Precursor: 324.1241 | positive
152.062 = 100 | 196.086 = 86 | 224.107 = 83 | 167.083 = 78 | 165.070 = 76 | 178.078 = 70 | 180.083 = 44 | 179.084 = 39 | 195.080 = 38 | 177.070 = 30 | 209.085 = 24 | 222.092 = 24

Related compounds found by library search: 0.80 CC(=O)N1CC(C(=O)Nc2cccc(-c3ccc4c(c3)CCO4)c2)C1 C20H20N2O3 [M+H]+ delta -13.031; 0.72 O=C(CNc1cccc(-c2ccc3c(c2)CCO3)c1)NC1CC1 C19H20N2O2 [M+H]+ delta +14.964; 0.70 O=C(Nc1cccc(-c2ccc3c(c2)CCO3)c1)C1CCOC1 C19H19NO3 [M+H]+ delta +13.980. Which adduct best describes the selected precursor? [M+H]+. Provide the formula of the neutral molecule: C19H17NO4. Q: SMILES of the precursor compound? O=C(O)C1CC(=O)N(c2cccc(-c3ccc4c(c3)CCO4)c2)C1. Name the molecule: 1-[3-(2,3-dihydro-1-benzofuran-5-yl)phenyl]-5-oxopyrrolidine-3-carboxylic acid. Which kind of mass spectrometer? Bruker timsTOF Pro 2. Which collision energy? 60 eV. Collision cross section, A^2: 184.3.
